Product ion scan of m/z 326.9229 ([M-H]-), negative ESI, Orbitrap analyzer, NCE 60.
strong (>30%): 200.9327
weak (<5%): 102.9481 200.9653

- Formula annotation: C12H6Cl2N2OS2
- Annotated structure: O=C(Nc1nccs1)c1sc2cc(Cl)ccc2c1Cl
